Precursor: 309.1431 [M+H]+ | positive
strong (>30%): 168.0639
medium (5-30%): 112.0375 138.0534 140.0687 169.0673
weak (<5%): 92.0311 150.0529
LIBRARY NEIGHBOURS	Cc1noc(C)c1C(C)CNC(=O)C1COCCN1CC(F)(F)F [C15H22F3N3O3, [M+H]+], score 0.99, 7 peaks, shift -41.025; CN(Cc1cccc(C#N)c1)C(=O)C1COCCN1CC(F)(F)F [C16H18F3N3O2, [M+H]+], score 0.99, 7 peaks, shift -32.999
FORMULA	C13H19F3N2O3
SMILES	N(C(=O)C1COCCN1CC(F)(F)F)C1CC2CCC1O2
NAME	N-{7-oxabicyclo[2.2.1]heptan-2-yl}-4-(2,2,2-trifluoroethyl)morpholine-3-carboxamide
INSTRUMENT	Bruker timsTOF Pro 2
COLLISION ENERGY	40 eV
CCS	166.6
